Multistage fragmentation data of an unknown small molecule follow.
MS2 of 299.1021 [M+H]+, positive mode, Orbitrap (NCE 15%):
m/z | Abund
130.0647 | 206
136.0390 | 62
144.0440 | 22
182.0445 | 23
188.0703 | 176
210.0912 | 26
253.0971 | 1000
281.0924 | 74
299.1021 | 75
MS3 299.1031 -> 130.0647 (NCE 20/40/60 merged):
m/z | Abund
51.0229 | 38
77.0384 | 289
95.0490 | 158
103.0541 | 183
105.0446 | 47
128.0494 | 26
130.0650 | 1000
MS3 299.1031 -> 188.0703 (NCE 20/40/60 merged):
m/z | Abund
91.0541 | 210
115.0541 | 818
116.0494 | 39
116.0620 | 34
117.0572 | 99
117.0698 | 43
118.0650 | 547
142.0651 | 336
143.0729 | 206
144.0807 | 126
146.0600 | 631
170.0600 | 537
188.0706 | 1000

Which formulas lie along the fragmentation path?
C16H15N2O4+ -(C7H7NO4)-> C9H8N+
C16H15N2O4+ -(C5H5NO2)-> C11H10NO2+
Formula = C16H14N2O4
Class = Organic acids and derivatives > Carboxylic acids and derivatives > Amino acids, peptides, and analogues
Smiles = O=C(NC(Cc1c[nH]c2ccccc12)C(=O)O)c1ccco1
